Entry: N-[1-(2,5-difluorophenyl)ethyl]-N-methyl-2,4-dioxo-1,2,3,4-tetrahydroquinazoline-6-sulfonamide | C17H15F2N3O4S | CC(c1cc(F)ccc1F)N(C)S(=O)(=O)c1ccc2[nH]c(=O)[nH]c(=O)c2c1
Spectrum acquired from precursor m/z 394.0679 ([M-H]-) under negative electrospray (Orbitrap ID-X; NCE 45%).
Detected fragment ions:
121.0164(9)
136.0273(5)
149.0110(2)
160.0272(100)
163.0143(15)
176.0221(9)
188.0459(6)
189.0537(13)
223.9889(3)
394.0672(2)
